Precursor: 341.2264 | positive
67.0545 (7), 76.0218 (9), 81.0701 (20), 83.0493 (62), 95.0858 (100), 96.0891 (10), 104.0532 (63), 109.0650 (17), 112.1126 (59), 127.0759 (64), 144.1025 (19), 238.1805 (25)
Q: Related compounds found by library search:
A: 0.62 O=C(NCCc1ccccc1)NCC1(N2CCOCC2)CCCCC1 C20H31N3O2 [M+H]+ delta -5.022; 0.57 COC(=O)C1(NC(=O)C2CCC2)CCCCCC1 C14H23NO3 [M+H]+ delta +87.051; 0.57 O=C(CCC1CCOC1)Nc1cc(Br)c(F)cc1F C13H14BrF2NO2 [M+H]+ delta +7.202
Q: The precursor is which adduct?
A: [M+H]+
Q: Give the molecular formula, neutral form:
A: C18H32N2O2S
Q: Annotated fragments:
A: 238.1805 C14H24NO2+; 144.1025 C7H14NO2+; 127.0759 C7H11O2+; 112.1126 C7H14N+; 104.0532 C4H10NS+; 95.0858 C7H11+; 83.0493 C5H7O+; 81.0701 C6H9+
Q: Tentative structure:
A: O=C(CCC1CCOC1)NCC1(N2CCSCC2)CCCCC1
Q: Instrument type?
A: Bruker timsTOF Pro 2
Q: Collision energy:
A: 40 eV
Q: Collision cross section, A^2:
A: 178.8
